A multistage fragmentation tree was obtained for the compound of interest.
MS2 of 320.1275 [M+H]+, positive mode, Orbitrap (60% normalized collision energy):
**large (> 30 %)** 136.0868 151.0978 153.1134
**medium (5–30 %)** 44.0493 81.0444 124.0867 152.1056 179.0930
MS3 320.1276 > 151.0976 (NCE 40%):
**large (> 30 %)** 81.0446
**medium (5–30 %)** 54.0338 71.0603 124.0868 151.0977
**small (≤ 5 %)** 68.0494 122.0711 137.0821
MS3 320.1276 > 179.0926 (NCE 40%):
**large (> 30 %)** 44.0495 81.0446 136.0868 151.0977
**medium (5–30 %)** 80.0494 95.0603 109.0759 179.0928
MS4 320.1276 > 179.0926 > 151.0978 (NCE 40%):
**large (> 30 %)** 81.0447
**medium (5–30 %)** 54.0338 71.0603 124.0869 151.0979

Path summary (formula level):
C15H19ClN5O+ -(C8H8ClNO)-> C7H11N4+
C15H19ClN5O+ -(C7H8ClN)-> C8H11N4O+ -(CO)-> C7H11N4+
Based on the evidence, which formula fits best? C15H18ClN5O
Please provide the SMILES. Cc1ccc(NC(=O)NCc2ccnc(N(C)C)n2)cc1Cl
